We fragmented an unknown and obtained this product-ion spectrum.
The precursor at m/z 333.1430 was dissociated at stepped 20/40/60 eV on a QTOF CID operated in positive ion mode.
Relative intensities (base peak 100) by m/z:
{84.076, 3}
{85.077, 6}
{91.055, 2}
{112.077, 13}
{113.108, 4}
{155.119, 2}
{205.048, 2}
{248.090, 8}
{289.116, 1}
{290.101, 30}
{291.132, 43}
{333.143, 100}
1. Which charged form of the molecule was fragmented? [M+H]+
2. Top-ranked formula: C15H19F3N2O3
3. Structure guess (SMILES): CC(=O)N1CCN(CCOc2ccc(OC(F)(F)F)cc2)CC1
